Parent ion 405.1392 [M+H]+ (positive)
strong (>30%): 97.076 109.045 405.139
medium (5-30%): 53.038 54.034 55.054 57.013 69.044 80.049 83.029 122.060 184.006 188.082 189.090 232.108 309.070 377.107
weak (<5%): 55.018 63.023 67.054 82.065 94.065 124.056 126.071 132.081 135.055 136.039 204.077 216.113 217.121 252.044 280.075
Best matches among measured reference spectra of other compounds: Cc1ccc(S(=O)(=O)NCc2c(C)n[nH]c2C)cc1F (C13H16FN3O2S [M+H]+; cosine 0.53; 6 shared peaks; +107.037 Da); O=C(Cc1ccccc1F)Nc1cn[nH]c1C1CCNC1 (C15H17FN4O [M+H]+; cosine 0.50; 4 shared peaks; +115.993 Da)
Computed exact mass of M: 404.1318
Formulas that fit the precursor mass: C19H21FN4O3S (+0.2 ppm), C20H14F2N8 (+2.4 ppm), C20H22FN2O4P (+4.5 ppm); 80 CHNOPSFCl formulas within 5 ppm
Give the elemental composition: C19H21FN4O3S
Do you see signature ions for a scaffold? 109.045 = fluorobenzyl
What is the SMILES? Cc1[nH]c(-c2nnc(C3CCC3)o2)c(C)c1S(=O)(=O)NCc1ccccc1F
Which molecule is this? 5-(5-CYCLOBUTYL-1,3,4-OXADIAZOL-2-YL)-N-[(2-FLUOROPHENYL)METHYL]-2,4-DIMETHYL-1H-PYRROLE-3-SULFONAMIDE
MS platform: Orbitrap ID-X, MSn scans merged into one pseudo-MS2
Energy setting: merged NCE 20/40/45/60
